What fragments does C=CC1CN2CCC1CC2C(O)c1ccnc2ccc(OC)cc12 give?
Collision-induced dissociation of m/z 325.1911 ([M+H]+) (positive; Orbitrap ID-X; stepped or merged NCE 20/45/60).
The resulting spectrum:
79.0540 16
81.0697 15
160.0755 8
172.0756 10
184.0755 8
186.0912 5
307.1803 5
325.1908 100
